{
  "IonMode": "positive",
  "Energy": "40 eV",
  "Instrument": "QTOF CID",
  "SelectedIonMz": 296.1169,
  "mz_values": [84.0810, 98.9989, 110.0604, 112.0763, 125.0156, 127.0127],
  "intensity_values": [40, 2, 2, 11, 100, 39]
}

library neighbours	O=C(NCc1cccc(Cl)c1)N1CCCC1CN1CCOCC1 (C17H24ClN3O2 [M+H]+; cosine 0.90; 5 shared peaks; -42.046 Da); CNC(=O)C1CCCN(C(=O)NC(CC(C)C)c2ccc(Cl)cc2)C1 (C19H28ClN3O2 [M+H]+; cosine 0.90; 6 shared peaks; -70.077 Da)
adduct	[M+H]+
candidate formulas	C14H18ClN3O2 (+2.9 ppm), C12H14F5N3 (-3.9 ppm), C20H13N3 (-4.5 ppm), C9H19Cl2N7 (+5.8 ppm); 31 CHNOPSFCl formulas within 10 ppm
formula	C14H18ClN3O2
precursor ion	C14H19ClN3O2+
fragments	125.0156 C7H6Cl+, 112.0763 C6H10NO+, 84.0810 C5H10N+
diagnostic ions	125.0156 = chlorobenzyl; 84.0810 = tetrahydropyridinium (piperidine type)
smiles	N1(C(N)=O)CCCC(C(=O)NCc2ccccc2Cl)C1
name	N3-[(2-chlorophenyl)methyl]piperidine-1,3-dicarboxamide
